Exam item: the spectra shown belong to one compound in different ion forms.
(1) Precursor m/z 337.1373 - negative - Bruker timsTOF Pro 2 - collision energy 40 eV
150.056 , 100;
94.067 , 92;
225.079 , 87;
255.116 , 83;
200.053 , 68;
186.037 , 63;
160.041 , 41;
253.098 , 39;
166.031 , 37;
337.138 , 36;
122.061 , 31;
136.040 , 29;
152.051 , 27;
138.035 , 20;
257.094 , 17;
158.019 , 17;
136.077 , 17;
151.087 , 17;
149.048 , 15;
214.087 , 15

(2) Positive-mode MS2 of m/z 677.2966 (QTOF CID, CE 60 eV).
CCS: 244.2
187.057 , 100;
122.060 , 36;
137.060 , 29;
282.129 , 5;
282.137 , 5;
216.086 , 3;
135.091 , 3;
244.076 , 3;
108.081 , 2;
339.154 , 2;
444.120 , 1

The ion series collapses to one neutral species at 338.1446 from 337.1373 as [M-H]-, 338.1447 from 677.2966 as [2M+H]+.
formula: C17H20F2N2O3
fragments: from the [M-H]- precursor, 253.098 C15H13N2O2-, 200.053 C9H8F2NO2-, 158.019 C7H4F2O2-, 138.035 C10H4N-, 122.061 C7H8NO-
smiles: COc1cc(CN(C)C(=O)c2[nH]c(C)cc2C)ccc1OC(F)F
name: N-{[4-(difluoromethoxy)-3-methoxyphenyl]methyl}-N,3,5-trimethyl-1H-pyrrole-2-carboxamide
